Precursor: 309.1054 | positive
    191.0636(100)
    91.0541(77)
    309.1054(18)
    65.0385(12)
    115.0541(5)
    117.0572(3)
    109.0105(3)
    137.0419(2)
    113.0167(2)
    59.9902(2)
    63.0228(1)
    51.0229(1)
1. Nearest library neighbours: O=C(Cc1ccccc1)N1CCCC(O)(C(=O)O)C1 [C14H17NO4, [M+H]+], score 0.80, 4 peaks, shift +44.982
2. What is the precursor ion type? [M+H]+
3. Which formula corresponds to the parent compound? C18H16N2OS
4. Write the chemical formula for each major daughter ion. 191.0636 C10H11N2S+, 117.0572 C8H7N+, 91.0541 C7H7+
5. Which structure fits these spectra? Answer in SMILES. O=C(Cc1ccccc1)Nc1ncc(Cc2ccccc2)s1
6. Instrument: Orbitrap ID-X, MSn scans merged into one pseudo-MS2
7. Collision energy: stepped or merged NCE 20/30/40/60
